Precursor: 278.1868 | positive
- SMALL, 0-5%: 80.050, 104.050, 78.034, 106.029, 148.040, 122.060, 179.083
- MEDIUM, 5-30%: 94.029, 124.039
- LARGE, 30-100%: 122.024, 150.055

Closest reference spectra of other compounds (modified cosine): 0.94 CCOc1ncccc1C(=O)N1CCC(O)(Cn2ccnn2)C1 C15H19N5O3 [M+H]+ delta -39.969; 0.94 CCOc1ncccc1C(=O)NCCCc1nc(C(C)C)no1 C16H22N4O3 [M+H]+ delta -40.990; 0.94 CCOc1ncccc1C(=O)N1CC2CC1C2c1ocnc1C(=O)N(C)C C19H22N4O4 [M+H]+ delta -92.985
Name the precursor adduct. [M+H]+
Which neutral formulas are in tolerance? C15H23N3O2 (+1.8 ppm), C12H24FN3O3 (-2.3 ppm), C13H28NO3P (-4.2 ppm), C14H28ClNO2 (-4.8 ppm), C8H20FN9O (+7.4 ppm); 7 CHNOPSFCl formulas within 10 ppm
Based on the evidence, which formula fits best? C15H23N3O2
SMILES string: CCOc1ncccc1C(=O)N1CCCN(CC)CC1
Name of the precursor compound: 1-(2-ethoxypyridine-3-carbonyl)-4-ethyl-1,4-diazepane
MS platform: Bruker timsTOF Pro 2
CE: 40 eV
Collision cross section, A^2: 159.7
